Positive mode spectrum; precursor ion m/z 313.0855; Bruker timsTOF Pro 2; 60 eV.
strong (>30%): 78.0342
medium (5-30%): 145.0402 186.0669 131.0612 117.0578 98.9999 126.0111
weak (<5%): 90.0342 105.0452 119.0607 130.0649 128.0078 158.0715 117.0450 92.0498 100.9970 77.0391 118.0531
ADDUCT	[M+H]+
FORMULA	C16H13ClN4O
SMILES	Cc1c(C(=O)Nc2ccccc2Cl)cnn1-c1ccccn1
NAME	N-(2-chlorophenyl)-5-methyl-1-(pyridin-2-yl)-1H-pyrazole-4-carboxamide
